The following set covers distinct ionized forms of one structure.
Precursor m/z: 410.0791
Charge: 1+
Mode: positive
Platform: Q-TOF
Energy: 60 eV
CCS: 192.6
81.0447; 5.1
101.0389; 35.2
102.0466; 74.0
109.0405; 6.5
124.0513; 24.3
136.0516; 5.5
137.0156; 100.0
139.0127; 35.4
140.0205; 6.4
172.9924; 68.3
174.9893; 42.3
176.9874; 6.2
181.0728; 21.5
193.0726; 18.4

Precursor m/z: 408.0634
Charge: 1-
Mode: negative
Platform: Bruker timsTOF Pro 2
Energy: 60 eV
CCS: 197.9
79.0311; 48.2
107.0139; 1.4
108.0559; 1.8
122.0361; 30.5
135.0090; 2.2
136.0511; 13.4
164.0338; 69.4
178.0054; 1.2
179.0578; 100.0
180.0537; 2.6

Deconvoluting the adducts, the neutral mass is 409.0718 from 410.0791 as [M+H]+; 409.0707 from 408.0634 as [M-H]-.
Question: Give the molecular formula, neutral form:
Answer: C17H17Cl2N5O3
Question: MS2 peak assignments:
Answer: from the [M-H]- precursor, 179.0578 C7H7N4O2-
Question: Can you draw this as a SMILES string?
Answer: CC(NC(=O)Cn1cnc2c1c(=O)n(C)c(=O)n2C)c1ccc(Cl)cc1Cl
